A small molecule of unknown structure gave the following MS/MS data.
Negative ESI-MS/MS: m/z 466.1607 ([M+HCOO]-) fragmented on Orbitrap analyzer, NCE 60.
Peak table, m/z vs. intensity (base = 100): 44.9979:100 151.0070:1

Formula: C18H24ClN7O3
Smiles: CCOC(=O)CCNC(=O)N1CCN(Cc2nnnn2-c2ccc(Cl)cc2)CC1
